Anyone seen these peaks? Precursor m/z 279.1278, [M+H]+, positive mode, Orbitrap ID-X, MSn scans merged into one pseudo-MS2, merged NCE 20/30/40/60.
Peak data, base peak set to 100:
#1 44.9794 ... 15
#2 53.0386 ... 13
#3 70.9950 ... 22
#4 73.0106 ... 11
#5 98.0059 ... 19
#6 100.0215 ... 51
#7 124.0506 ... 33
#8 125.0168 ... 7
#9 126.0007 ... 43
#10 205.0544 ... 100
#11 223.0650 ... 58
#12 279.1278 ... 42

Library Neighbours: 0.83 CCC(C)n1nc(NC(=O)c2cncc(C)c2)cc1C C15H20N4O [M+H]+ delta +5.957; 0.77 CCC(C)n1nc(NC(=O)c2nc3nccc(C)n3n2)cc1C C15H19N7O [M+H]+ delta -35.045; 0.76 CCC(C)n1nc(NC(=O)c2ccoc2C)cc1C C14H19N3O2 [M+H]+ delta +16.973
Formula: C13H18N4OS
Groups: amide; pyrazole; thiazole
Smiles: CCC(C)n1nc(NC(=O)c2scnc2C)cc1C
